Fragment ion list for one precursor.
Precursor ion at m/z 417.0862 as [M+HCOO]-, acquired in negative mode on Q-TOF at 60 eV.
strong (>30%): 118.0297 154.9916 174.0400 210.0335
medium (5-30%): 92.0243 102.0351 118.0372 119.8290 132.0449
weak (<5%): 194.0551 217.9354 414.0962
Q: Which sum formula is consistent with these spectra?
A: C19H17ClN2O4
Q: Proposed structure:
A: c1c(CNC(=O)Cc2noc3ccccc23)cc2c(c1Cl)OCCCO2
